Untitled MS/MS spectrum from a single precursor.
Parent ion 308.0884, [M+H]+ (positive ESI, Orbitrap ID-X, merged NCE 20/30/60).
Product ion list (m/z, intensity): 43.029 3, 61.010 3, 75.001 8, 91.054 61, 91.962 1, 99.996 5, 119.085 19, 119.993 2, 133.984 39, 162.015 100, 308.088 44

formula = C14H17N3OS2
groups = amide, thioether, benzene ring
name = N-[5-(ethylsulfanyl)-1,3,4-thiadiazol-2-yl]-2-phenylbutanamide
smiles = S(CC)c1nnc(NC(=O)C(CC)c2ccccc2)s1
